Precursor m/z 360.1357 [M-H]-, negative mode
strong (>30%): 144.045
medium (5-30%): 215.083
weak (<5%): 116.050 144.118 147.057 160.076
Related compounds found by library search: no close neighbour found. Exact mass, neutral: 361.1426. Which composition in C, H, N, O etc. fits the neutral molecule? C21H19N3O3. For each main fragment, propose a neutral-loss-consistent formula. 215.083 C12H11N2O2-, 144.045 C9H6NO-. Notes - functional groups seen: amide, benzene ring, pyridine. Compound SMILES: O=C(NCc1cccc(NC(=O)C2CC2)c1)c1cc2ccccc2c(=O)[nH]1. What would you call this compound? N-[(3-cyclopropaneamidophenyl)methyl]-1-oxo-1,2-dihydroisoquinoline-3-carboxamide. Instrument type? Bruker timsTOF Pro 2. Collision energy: 40 eV. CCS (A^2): 186.9.
